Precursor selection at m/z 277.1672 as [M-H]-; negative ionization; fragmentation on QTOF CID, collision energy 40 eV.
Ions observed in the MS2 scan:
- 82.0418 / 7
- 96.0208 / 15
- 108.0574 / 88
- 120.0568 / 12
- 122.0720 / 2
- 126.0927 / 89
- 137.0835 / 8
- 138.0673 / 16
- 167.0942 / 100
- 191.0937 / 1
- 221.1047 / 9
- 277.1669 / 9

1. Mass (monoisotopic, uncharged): 278.1743
2. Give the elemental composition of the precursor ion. C14H21N4O2-
3. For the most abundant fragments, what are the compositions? 167.0942 C7H11N4O-; 126.0927 C7H12NO-; 108.0574 C5H6N3-
4. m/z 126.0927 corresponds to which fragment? C7H12NO-
5. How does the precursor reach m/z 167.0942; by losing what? C7H10O
6. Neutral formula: C14H22N4O2
7. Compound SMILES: C1COC(c2ncn[nH]2)C1CNC(=O)C1CC(C)(C)C1
